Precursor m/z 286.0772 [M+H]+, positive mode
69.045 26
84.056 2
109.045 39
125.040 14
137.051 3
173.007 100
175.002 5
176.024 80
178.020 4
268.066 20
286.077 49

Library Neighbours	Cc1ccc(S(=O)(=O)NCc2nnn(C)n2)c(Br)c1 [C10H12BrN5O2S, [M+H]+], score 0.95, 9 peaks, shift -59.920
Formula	C10H12FN5O2S
Fragments	176.024 C3H6N5O2S+, 173.007 C7H6FO2S+, 109.045 C7H6F+
Smiles	Cc1cccc(F)c1S(=O)(=O)NCc1nnn(C)n1
Name	2-fluoro-6-methyl-N-[(2-methyl-2H-1,2,3,4-tetrazol-5-yl)methyl]benzene-1-sulfonamide
Instrument	Bruker timsTOF Pro 2
Collision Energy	20 eV
Ccs	156.9
